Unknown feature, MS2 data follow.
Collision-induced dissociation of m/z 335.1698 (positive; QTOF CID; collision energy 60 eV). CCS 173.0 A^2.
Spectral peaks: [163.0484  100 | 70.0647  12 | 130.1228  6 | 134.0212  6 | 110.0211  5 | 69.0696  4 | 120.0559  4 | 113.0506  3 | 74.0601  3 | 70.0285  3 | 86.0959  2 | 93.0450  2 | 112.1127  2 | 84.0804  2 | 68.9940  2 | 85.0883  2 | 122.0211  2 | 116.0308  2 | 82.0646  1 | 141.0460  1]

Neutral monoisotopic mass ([M+H]+): 335.1698 - 1.0073 = 334.1625 Da
37 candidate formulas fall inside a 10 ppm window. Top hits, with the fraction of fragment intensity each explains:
C14H21F3N4O2 +2.6 ppm, 100%
C12H18N10O2 +3.3 ppm, 97%
C12H26N6OS2 +4.7 ppm, 96%
C16H22N4O4 -4.7 ppm, 96%
C17H18N8 -8.7 ppm, 96%
The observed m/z 113.0506 matches C5H6FN2+, which is contained in C14H21F3N4O2 and absent from C12H18N10O2.
C14H21F3N4O2 (+2.6 ppm, RDBE 5) gives the best fit to the product ions.
Which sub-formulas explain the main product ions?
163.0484 C6H6F3N2+, loss of C8H16N2O2
134.0212 C5H3F3N+, loss of C9H19N3O2
130.1228 C7H16NO+, loss of C7H6F3N3O
70.0647 C4H8N+, loss of C10H14F3N3O2
69.0696 C5H9+, loss of C9H13F3N4O2
These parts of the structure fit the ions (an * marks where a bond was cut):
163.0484 *Cc1cn(C)nc1C(F)(F)F
130.1228 *N1CCOC(C)(CC)C1
69.0696 *CC(*)(C)CC
All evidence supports C14H21F3N4O2 with the connectivity CCC1(C)CN(C(=O)NCc2cn(C)nc2C(F)(F)F)CCO1.
